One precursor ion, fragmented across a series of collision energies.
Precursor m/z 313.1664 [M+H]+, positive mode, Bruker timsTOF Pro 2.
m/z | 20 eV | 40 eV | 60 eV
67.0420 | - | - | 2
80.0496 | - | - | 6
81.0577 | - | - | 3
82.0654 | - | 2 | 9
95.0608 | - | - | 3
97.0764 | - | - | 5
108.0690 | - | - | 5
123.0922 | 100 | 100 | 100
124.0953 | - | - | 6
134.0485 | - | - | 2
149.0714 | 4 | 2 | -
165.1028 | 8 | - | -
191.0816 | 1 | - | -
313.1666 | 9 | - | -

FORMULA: C17H20N4O2
SMILES: c1cccc(OC)c1-c1noc(CC(C)c2c(C)n[nH]c2C)n1
